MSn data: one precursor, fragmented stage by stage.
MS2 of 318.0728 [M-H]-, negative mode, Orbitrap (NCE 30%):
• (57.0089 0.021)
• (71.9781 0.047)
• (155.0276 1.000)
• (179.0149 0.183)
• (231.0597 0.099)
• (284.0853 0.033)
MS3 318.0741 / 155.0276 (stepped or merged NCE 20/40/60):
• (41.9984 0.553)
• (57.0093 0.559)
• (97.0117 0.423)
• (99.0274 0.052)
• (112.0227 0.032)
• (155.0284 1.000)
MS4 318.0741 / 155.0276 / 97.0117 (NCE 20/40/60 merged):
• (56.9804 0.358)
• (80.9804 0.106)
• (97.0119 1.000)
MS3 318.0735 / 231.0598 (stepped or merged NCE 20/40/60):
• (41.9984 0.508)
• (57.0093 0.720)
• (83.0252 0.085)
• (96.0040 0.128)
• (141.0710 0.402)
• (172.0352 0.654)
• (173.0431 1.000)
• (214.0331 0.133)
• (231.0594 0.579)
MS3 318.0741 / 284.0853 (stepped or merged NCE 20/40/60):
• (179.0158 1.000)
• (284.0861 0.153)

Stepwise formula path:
C15H16N3OS2-, minus C9H9NS gives C6H7N2OS-, minus CH2N2O gives C5H5S-
C15H16N3OS2-, minus H2S gives C15H14N3OS-
1. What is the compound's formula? C15H17N3OS2
2. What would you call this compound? 2-[(5-methyl-3-thienyl)carbonyl]-N-(1-phenylethyl)hydrazinecarbothioamide
3. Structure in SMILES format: C(C)(NC(=S)NNC(=O)c1csc(C)c1)c1ccccc1
